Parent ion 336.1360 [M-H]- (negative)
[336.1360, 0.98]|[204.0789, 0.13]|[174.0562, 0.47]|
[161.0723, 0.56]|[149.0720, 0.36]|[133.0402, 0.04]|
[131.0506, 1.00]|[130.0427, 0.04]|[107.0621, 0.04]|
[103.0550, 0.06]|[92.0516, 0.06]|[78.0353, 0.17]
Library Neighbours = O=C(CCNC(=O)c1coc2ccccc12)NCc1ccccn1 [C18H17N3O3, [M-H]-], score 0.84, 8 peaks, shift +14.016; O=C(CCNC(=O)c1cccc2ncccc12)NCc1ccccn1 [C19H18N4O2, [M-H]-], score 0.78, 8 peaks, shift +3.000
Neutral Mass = 337.1426
Candidate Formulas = C19H19N3O3 (+1.9 ppm), C13H21F2N3O5 (-4.9 ppm), C9H17F6N7 (-5.0 ppm), C12H16FN9O2 (+6.5 ppm), C10H22F3N3O6 (-8.3 ppm); 48 CHNOPSFCl formulas within 10 ppm
Formula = C19H19N3O3
Precursor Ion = C19H18N3O3-
Fragments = 174.0562 C10H8NO2-; 161.0723 C9H9N2O-; 131.0506 C9H7O-
Rdbe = 12
Smiles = O=C(CCNC(=O)C1=Cc2ccccc2OC1)NCc1ccncc1
Instrument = Bruker timsTOF Pro 2
Collision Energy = stepped 20/40/60 eV
Ccs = 184.1
